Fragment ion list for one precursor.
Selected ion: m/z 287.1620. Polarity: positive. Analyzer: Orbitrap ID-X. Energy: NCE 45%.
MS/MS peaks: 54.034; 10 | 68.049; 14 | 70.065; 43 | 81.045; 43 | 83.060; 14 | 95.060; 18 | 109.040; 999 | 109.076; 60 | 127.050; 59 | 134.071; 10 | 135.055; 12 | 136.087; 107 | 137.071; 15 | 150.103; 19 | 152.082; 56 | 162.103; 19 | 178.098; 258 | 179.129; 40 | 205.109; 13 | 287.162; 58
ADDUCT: [M+H]+
NEUTRAL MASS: 286.1542
PRECURSOR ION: C14H19N6O+
FRAGMENTS: 179.129 C9H15N4+, 178.098 C9H12N3O+, 152.082 C7H10N3O+, 136.087 C7H10N3+, 109.040 C5H5N2O+, 81.045 C4H5N2+, 70.065 C4H8N+
FORMULA: C14H18N6O
RDBE: 9
GROUPS: amide, aniline nitrogen, piperazine, imidazole, pyrimidine
SMILES: Cc1nccc(N2CCN(C(=O)c3cncn3C)CC2)n1
